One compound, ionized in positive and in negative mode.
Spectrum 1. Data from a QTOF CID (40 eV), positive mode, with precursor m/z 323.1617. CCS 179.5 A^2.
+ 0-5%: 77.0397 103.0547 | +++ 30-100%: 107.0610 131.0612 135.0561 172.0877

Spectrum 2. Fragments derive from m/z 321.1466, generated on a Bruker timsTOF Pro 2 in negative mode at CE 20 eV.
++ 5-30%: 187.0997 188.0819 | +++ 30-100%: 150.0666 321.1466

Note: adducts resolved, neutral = 322.1544 from 323.1617 as [M+H]+, 322.1539 from 321.1466 as [M-H]-.
1. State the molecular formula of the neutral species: C17H18N6O
2. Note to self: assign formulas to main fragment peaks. from the [M+H]+ precursor, 172.0877 C10H10N3+; 135.0561 C7H7N2O+; 107.0610 C6H7N2+; 77.0397 C6H5+
3. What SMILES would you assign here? Cc1nc(C(NC(=O)CCc2ccncn2)c2ccccc2)n[nH]1
